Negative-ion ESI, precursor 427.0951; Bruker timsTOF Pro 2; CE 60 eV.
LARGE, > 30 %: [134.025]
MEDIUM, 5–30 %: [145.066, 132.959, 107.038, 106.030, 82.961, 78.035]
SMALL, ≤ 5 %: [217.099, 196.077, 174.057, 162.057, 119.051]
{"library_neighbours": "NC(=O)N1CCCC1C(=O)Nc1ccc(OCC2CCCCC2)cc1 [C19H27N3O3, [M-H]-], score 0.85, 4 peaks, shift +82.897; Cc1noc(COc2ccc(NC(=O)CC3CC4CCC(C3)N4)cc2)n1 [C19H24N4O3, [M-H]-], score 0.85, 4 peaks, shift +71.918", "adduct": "[M-H]-", "candidate_formulas": "C19H19F3N2O4S (+1.4 ppm), C15H18F5N4O3P (-3.0 ppm), C11H23F2N2O11P (+3.8 ppm), C26H21O2PS (+5.6 ppm), C22H22ClN2O3P (-7.7 ppm); 278 CHNOPSFCl formulas within 10 ppm", "formula": "C19H19F3N2O4S", "fragments": "134.025 C7H4NO2-; 107.038 C6H5NO-; 106.030 C6H4NO-", "rdbe": "10", "name": "N-(4-hydroxyphenyl)-1-(2-trifluoromethanesulfonylphenyl)piperidine-4-carboxamide", "smiles": "O=C(Nc1ccc(O)cc1)C1CCN(c2ccccc2S(=O)(=O)C(F)(F)F)CC1"}
